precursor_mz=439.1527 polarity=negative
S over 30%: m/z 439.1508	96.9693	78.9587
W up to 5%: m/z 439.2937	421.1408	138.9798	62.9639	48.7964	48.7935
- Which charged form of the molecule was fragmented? [M-H]-
- Formula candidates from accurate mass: C21H29O8P (-0.1 ppm), C22H33O3PS2 (-2.0 ppm), C21H32ClF3S2 (+3.1 ppm), C13H28ClF3N6O3S (+3.5 ppm), C10H27Cl2FN10O4 (+5.0 ppm); 114 CHNOPSFCl formulas within 5 ppm
- Based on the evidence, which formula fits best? C21H29O8P
- Formula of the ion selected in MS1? C21H28O8P-
- Annotate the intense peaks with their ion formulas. 96.9693 H2O4P-; 78.9587 O3P-
- What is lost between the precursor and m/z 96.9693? C21H26O4
- Identify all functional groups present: ketone, alcohol, phosphate, steroid-type tetracycle
- Best-matching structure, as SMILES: CC12C=CC(=O)C=C1CCC1C2C(O)CC2(C)C1CCC2(O)C(=O)COP(=O)(O)O
- Annotated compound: Prednisolone phosphate
- Instrument: Orbitrap ID-X, MSn scans merged into one pseudo-MS2
- Energy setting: NCE 20/40/45/60 merged
